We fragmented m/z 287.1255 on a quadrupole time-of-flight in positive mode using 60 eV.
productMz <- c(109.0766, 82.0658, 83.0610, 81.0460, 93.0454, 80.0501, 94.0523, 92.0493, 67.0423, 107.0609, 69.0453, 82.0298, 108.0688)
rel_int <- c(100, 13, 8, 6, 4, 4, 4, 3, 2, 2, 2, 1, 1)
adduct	[M+H]+
formula	C13H14N6O2
smiles	COc1cnc(-c2noc(C(C)c3cnn(C)c3)n2)cn1
